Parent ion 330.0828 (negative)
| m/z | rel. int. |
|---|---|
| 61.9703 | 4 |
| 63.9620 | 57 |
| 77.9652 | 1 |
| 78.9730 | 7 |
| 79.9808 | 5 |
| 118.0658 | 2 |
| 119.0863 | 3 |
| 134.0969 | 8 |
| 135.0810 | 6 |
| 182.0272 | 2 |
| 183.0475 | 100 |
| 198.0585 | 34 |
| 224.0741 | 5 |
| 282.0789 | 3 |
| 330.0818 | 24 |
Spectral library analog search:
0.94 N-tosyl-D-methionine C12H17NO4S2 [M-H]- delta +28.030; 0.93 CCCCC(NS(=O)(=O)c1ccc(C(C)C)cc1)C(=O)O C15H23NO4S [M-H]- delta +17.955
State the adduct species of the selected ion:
[M-H]-
Determine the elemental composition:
C14H21NO4S2
Interpreted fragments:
282.0789 C13H16NO4S-, 224.0741 C11H14NO2S-, 198.0585 C9H12NO2S-, 183.0475 C9H11O2S-, 79.9808 H2NO2S-, 78.9730 HNO2S-, 63.9620 O2S-, 61.9703 NOS-
Rings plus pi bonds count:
5
Superclass/class:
Organic acids and derivatives > Carboxylic acids and derivatives > Amino acids, peptides, and analogues
Structural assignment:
CSCCC(NS(=O)(=O)c1ccc(C(C)C)cc1)C(=O)O
Which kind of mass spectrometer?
Orbitrap ID-X, MSn scans merged into one pseudo-MS2
Energy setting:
merged NCE 20/30/40/60
